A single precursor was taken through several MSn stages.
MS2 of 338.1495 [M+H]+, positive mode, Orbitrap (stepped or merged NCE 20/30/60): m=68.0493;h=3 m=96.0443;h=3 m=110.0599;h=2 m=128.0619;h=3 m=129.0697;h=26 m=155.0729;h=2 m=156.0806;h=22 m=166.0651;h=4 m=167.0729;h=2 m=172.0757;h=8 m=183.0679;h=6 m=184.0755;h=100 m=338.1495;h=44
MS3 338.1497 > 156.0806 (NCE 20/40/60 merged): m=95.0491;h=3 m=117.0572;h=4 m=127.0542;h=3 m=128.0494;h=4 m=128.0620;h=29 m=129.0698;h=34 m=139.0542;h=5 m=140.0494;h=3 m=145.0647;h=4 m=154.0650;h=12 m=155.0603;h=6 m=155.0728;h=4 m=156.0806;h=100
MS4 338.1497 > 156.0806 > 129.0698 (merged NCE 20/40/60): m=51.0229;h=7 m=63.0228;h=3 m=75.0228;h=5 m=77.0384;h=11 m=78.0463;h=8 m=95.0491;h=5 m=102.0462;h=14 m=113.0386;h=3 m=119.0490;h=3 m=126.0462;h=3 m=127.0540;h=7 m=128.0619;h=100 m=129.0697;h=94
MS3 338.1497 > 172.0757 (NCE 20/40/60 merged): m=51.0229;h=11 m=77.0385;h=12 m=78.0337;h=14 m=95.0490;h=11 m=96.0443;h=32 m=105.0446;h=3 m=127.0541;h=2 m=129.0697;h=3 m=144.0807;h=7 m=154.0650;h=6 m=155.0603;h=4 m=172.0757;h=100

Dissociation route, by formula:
C19H20N3O3+ -(C8H10N2O3)-> C11H10N+ -(CHN)-> C10H9+
C19H20N3O3+ -(C8H10N2O2)-> C11H10NO+
Q: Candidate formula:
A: C19H19N3O3
Q: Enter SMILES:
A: n1oc(C)c(CC(=O)NCc2cccnc2Oc2ccccc2)c1C
Q: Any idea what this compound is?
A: 2-(3,5-DIMETHYL-1,2-OXAZOL-4-YL)-N-[(2-PHENOXYPYRIDIN-3-YL)METHYL]ACETAMIDE
